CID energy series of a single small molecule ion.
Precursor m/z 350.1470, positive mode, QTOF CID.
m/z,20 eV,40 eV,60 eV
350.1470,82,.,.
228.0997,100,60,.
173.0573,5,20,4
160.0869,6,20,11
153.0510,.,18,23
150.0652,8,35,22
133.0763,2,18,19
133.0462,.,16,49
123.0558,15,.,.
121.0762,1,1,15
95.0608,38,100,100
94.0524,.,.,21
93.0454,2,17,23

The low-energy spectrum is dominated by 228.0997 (C12H13F3N+), the high-energy spectrum by 95.0608 (C5H7N2+).
adduct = [M+H]+
fragments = 228.0997 C12H13F3N+, 173.0573 C9H8F3+, 160.0869 C9H10N3+, 153.0510 C9H7F2+, 150.0652 C7H8N3O+, 123.0558 C6H7N2O+, 95.0608 C5H7N2+, 94.0524 C5H6N2+
formula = C18H18F3N3O
smiles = Cc1cnc(C(=O)N(C2CC2)C(C)c2cccc(C(F)(F)F)c2)cn1
